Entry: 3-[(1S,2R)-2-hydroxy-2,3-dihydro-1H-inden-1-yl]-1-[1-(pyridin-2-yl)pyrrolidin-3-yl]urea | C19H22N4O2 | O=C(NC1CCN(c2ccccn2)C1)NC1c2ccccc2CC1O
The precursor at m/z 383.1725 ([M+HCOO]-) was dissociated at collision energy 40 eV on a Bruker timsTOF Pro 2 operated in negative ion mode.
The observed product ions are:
INTENSE (over 30%): m/z 148.077 [C9H10NO-] / 130.066 [C9H8N-]
MODERATE (5 to 30%): m/z 319.158 [C19H19N4O-] / 118.068 [C8H8N-]
FAINT (up to 5%): m/z 163.111
Collision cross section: 199.8
